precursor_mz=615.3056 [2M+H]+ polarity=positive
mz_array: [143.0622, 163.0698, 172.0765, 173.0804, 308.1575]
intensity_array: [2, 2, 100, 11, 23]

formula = C16H19F2N3O
groups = amide; secondary amine; benzene ring; indole; piperazine
smiles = Cc1cc(C)c2cc(C(=O)N3CCNCC3C(F)F)[nH]c2c1
instrument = Bruker timsTOF Pro 2
collision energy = 40 eV
ccs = 246.8
